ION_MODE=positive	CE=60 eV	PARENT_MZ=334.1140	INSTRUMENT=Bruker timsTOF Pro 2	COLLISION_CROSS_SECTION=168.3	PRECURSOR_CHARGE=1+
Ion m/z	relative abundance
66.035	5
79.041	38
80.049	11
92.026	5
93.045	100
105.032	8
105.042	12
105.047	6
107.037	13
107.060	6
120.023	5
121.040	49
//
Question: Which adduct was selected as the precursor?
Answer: [M+Na]+
Question: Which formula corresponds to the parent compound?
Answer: C15H16F3N3O
Question: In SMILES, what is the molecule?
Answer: CN(C)C(=O)c1ccc(CNc2ccc(C(F)(F)F)cc2)[nH]1
